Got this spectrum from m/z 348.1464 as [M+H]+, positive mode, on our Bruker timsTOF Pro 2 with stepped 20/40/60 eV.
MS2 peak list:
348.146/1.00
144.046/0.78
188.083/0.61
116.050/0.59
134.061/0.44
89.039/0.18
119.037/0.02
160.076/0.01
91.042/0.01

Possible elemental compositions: C19H17N5O2 (+2.6 ppm), C17H27Cl2NO2 (-8.0 ppm), C16H18F5N3 (-8.5 ppm); 63 CHNOPSFCl formulas within 10 ppm. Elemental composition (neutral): C19H17N5O2. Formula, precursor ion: C19H18N5O2+. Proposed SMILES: COc1ccc(-c2nc(CNC(=O)c3cccc(CC#N)c3)n[nH]2)cc1. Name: 3-(cyanomethyl)-N-{[5-(4-methoxyphenyl)-1H-1,2,4-triazol-3-yl]methyl}benzamide.
